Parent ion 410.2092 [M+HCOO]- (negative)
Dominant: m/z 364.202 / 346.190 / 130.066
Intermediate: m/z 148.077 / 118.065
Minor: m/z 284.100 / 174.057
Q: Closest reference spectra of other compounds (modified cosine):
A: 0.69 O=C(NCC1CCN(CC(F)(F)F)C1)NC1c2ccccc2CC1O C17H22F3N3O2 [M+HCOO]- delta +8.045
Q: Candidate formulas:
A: C22H27N3O2 (+1.8 ppm), C14H28F5N3O2 (+2.3 ppm), C16H29F2N3O4 (-4.4 ppm), C17H25F2N7 (-8.1 ppm), C20H26F3N3 (+8.5 ppm); 35 CHNOPSFCl formulas within 10 ppm
Q: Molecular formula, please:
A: C22H27N3O2
Q: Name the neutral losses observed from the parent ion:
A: CH2O2 (formic acid from the adduct) to 364.202
Q: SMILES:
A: CC(NC(=O)NC1c2ccccc2CC1O)c1cccc(N2CCCC2)c1
Q: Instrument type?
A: Bruker timsTOF Pro 2
Q: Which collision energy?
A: 20/40/60 eV combined
Q: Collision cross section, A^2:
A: 216.5
